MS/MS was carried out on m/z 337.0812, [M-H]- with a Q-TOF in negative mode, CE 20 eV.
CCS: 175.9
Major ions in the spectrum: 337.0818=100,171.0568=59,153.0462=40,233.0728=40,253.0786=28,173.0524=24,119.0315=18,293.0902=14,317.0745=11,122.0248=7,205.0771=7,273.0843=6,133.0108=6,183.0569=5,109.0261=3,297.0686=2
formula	C16H13F3N2O3
smiles	O=C(O)C1CN(C(=O)c2ccc3ccccc3n2)CC1C(F)(F)F
